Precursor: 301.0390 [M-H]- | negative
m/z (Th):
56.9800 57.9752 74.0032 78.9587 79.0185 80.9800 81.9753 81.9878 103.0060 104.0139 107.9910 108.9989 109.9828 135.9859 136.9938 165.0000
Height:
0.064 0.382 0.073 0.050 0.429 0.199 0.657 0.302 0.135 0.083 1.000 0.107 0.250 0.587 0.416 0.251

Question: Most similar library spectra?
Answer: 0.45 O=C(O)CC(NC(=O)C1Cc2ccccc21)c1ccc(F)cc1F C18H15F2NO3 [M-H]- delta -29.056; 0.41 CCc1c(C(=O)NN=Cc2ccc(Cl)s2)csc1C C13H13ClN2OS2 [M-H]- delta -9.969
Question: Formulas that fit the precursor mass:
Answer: C13H10N4O3S (-3.6 ppm), C7H15ClN4O5S (+3.7 ppm), C13H16ClO4P (-4.0 ppm), C9H12ClN6O2P (+4.9 ppm); 31 CHNOPSFCl formulas within 5 ppm
Question: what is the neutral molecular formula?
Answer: C13H10N4O3S
Question: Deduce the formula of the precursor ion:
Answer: C13H9N4O3S-
Question: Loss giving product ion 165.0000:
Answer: C7H6NO2
Question: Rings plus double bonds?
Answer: 11
Question: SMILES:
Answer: O=[N+]([O-])c1ccc(CSc2n[nH]c(-c3ccco3)n2)cc1
Question: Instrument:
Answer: Orbitrap ID-X
Question: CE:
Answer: 60% (normalized)
